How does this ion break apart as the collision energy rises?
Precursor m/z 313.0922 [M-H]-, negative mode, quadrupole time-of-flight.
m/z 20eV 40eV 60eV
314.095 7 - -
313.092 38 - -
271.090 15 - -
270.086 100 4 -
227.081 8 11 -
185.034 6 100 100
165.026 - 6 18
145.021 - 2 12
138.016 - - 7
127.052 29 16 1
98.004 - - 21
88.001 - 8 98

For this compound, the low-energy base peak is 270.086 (C12H11F3N3O-) and the high-energy base peak is 185.034 (C8H4F3N2-).
Fragment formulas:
270.086 C12H11F3N3O-; 185.034 C8H4F3N2-; 165.026 C8H3F2N2-; 145.021 C8H2FN2-; 127.052 C5H7N2O2-
Neutral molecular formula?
C13H13F3N4O2
Output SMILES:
c12ccc(C(=O)NC(CC)C(N)=O)cn1cc(C(F)(F)F)n2
